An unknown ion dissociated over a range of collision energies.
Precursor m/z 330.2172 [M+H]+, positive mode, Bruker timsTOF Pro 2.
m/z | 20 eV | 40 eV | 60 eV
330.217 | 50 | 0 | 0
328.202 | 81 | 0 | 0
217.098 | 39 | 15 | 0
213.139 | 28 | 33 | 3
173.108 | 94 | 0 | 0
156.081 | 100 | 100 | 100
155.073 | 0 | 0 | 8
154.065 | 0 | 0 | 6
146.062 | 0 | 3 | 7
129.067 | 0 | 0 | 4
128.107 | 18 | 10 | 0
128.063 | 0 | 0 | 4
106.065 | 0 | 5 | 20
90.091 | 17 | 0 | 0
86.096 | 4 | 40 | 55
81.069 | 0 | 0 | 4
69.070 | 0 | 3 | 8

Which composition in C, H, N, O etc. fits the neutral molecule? C19H27N3O2
What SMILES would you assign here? CCC(CO)NC(=O)Cc1ccc(NC2CCCC(C#N)C2)cc1
